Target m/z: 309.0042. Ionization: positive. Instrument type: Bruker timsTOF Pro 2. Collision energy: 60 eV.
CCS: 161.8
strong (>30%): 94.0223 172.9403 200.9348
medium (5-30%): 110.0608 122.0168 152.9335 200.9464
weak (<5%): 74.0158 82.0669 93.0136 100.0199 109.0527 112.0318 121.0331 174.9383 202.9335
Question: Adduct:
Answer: [M+H]+
Question: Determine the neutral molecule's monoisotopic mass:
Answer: 307.9961
Question: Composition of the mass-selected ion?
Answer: C13H11BrFN2O+
Question: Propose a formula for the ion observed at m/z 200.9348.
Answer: C7H3BrFO+
Question: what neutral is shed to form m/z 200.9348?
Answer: C6H8N2
Question: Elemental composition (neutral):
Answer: C13H10BrFN2O
Question: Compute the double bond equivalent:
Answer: 9
Question: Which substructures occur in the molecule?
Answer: amide, benzene ring, pyridine, aryl fluoride, aryl bromide
Question: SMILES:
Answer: n1ccc(NC(=O)c2c(F)cccc2Br)cc1C
Question: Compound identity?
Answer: 2-bromo-6-fluoro-N-(2-methylpyridin-4-yl)benzamide
